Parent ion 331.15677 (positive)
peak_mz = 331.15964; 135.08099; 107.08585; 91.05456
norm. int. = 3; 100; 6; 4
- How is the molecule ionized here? [M+H]+
- What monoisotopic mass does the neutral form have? 330.1499
- Candidate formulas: C19H23ClN2O (-1.2 ppm), C13H24F2O7 (+1.5 ppm), C17H27FOS2 (+2.3 ppm), C16H23FO6 (+4.9 ppm); 24 CHNOPSFCl formulas within 5 ppm
- Best-fit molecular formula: C19H23ClN2O
- Annotated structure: CCOc1ccccc1CN1CCN(c2ccc(Cl)cc2)CC1
- Instrument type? Orbitrap ID-X
- Energy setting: NCE 30%
